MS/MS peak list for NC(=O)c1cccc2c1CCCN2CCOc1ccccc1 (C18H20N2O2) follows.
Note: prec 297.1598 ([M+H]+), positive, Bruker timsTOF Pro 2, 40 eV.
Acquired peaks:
# 30-100%
132.081
# 5-30%
176.095 / 175.088 / 160.113 / 159.103 / 158.097 / 131.074 / 130.066
